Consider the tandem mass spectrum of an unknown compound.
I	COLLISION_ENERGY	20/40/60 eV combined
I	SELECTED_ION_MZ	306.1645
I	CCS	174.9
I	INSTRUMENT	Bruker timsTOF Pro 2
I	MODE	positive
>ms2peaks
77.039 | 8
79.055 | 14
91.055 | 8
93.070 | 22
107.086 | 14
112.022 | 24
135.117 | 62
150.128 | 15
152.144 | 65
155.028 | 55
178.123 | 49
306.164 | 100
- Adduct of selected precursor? [M+H]+
- Chemical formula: C16H23N3OS
- Give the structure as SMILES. O=C(NCCc1nccs1)N1CC2CC3CC(C2)CC1C3
